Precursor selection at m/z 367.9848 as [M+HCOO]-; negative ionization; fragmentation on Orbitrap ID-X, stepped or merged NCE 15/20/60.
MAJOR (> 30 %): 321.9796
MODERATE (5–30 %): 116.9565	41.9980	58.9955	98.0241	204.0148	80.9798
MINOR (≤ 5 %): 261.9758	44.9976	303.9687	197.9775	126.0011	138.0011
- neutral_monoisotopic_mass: 322.9875
- Assigned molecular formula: C11H14ClNO2S3
- Give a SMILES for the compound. O=C(NCC1(O)CSCCSC1)c1ccc(Cl)s1
- Compound: 5-Chloro-N-[(6-hydroxy-1,4-dithiepan-6-yl)methyl]thiophene-2-carboxamide
